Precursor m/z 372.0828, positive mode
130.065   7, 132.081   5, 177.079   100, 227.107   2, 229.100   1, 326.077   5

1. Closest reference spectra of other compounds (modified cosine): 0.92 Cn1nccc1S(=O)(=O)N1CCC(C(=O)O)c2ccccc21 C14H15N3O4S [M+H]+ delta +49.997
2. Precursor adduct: [M+H]+
3. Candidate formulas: C15H15F2N3O4S (+1.1 ppm), C18H14FN3O3S (+4.1 ppm), C11H15F2N3O9 (-5.7 ppm), C21H10F5N (+5.9 ppm), C10H21F3NO6PS (-6.5 ppm); 135 CHNOPSFCl formulas within 10 ppm
4. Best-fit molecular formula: C15H15F2N3O4S
5. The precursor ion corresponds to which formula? C15H16F2N3O4S+
6. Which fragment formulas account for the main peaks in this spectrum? 177.079 C10H11NO2+, 132.081 C9H10N+, 130.065 C9H8N+
7. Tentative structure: O=C(O)C1CCN(S(=O)(=O)c2cnn(CC(F)F)c2)c2ccccc21
8. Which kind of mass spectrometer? Bruker timsTOF Pro 2
9. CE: 20 eV
10. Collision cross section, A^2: 184.7
